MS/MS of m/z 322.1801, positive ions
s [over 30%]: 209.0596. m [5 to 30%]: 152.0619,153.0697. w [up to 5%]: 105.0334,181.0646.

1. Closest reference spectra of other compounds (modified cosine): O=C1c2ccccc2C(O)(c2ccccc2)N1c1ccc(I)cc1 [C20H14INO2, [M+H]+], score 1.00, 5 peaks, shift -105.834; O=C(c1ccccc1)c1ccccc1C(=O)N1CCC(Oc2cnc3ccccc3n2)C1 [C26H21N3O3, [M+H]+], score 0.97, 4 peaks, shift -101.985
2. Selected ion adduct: [M+H]+
3. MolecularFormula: C21H23NO2
4. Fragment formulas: 209.0596 C14H9O2+, 153.0697 C12H9+, 152.0619 C12H8+
5. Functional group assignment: lactam, alcohol, benzene ring
6. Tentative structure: CC1CCC(N2C(=O)c3ccccc3C2(O)c2ccccc2)CC1
7. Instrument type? Orbitrap ID-X
8. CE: 60% (normalized)
